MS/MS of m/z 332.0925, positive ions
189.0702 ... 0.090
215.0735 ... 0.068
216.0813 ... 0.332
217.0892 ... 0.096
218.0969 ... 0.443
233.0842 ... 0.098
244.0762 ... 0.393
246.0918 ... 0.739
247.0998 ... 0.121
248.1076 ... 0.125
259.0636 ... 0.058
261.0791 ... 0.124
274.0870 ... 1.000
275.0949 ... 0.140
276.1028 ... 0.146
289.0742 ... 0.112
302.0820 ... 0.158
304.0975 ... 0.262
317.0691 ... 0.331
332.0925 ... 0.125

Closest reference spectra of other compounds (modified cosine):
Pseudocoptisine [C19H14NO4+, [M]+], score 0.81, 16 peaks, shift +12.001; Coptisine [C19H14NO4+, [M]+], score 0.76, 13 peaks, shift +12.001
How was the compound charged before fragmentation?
[M]+
Molecular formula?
C20H14NO4+
Annotate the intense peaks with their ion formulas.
317.0691 C19H11NO4+, 304.0975 C19H14NO3+, 274.0870 C18H12NO2+, 246.0918 C17H12NO+, 244.0762 C17H10NO+
Likely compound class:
Quaternary benzophenanthridine alkaloids
Best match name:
Sanguinarine
SMILES:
C[n+]1cc2c3c(ccc2c2ccc4cc5c(cc4c21)OCO5)OCO3
The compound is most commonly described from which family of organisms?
Papaveraceae
Which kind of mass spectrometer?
Orbitrap ID-X
Collision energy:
NCE 60%
